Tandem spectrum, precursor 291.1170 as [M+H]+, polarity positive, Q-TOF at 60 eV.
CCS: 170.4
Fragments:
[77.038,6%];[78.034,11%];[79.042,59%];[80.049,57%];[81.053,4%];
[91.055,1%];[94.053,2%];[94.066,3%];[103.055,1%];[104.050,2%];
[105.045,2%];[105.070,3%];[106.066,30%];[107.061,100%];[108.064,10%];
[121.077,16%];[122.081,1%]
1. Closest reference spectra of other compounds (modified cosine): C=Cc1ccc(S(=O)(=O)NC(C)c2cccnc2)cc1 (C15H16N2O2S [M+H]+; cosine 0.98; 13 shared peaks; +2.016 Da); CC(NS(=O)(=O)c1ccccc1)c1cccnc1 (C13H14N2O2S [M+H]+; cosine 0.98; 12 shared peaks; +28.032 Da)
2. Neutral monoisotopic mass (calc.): 290.1089
3. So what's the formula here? C15H18N2O2S
4. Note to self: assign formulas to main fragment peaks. 107.061 C6H7N2+, 80.049 C5H6N+, 79.042 C5H5N+
5. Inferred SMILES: Cc1ccc(C)c(S(=O)(=O)NC(C)c2cccnc2)c1
